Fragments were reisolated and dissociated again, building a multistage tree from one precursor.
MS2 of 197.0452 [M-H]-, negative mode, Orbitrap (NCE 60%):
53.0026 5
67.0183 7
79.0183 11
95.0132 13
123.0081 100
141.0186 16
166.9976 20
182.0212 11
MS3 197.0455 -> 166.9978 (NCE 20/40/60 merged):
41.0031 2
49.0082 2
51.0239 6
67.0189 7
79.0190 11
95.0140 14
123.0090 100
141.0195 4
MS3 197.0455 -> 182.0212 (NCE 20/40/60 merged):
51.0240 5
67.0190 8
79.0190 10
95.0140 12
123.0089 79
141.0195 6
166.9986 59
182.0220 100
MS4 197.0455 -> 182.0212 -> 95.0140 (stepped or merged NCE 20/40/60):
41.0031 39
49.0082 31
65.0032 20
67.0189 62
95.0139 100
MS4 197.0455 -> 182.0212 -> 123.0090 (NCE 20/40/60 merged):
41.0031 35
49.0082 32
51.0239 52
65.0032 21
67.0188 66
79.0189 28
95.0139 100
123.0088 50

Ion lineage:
C9H9O5- -(C2H6)-> C7H3O5-
C9H9O5- -(CH3)-> C8H6O5- -(C3H3O3)-> C5H3O2-
C9H9O5- -(CH3)-> C8H6O5- -(C2H3O2)-> C6H3O3-
{"formula": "C9H10O5", "np_class": "Shikimates and Phenylpropanoids; Phenolic acids (C6-C1)", "smiles": "COC(=O)c1cc(O)c(O)c(OC)c1", "name": "m3OMG", "reported_from": "Crinodendron hookerianum, Acer rubrum"}
